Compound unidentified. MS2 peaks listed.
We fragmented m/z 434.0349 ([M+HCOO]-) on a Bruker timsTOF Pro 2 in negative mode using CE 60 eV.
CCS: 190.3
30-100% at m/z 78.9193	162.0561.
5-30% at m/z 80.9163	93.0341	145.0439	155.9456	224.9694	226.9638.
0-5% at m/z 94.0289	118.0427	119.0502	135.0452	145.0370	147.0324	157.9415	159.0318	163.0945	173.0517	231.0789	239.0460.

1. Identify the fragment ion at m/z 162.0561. C9H8NO2-
2. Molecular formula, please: C17H16BrN3O3
3. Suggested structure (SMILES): O=C(c1cccc(O)c1)N1CCN(C(=O)c2cncc(Br)c2)CC1
